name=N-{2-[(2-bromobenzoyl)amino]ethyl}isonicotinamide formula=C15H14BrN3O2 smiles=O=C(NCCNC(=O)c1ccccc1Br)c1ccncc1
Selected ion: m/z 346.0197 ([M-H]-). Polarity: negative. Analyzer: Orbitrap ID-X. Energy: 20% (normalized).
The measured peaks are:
41.9982 ... 571 "CNO-"
78.9187 ... 527 "Br-"
121.0407 ... 56 "C6H5N2O-"
190.0623 ... 263 "C9H8N3O2-"
197.9559 ... 60 "C7H5BrNO-"
269.9886 ... 57
346.0205 ... 1000 "C15H13BrN3O2-"
